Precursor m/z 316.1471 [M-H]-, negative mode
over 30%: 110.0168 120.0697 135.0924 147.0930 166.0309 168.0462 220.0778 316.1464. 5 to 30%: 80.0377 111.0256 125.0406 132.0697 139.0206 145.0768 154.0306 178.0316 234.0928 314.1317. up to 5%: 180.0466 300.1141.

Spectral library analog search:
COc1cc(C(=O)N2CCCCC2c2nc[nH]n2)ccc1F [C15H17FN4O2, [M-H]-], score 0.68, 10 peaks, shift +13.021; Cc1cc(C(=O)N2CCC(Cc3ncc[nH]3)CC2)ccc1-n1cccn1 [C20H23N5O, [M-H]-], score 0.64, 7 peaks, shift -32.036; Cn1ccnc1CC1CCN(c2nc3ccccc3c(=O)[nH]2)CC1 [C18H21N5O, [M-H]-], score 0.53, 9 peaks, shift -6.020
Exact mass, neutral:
317.1540
Formulas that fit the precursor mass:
C17H20FN3O2 (+1.3 ppm), C12H21ClFN7 (+4.0 ppm), C14H24FN3O2S (-9.3 ppm); 29 CHNOPSFCl formulas within 10 ppm
What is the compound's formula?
C17H20FN3O2
Rings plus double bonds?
9
Q: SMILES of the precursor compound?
C(c1ncc[nH]1)C1CCN(C(=O)c2ccc(F)c(OC)c2)CC1
Which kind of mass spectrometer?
Bruker timsTOF Pro 2
Which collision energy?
40 eV
CCS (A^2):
183.9
